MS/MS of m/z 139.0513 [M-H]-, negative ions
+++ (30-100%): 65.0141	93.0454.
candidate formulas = C6H8N2O2 (0.0 ppm)
formula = C6H8N2O2
precursor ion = C6H7N2O2-
smiles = Cn1nccc1CC(=O)O
instrument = Orbitrap ID-X
collision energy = 60% (normalized)
